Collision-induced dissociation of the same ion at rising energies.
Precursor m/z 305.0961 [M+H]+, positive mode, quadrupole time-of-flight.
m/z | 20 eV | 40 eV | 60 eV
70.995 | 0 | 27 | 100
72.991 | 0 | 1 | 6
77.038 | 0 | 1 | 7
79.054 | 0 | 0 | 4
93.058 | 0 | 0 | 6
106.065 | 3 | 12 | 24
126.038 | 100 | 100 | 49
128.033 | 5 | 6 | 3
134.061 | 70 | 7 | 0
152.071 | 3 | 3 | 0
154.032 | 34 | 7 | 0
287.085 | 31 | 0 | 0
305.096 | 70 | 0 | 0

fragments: 287.085 C15H15N2O2S+, 154.032 C7H8NOS+, 134.061 C8H8NO+, 126.038 C6H8NS+, 106.065 C7H8N+
formula: C15H16N2O3S
smiles: CCc1nc(CC(=O)Nc2ccc(C)c(C(=O)O)c2)cs1
name: 5-[2-(2-ethyl-1,3-thiazol-4-yl)acetamido]-2-methylbenzoic acid
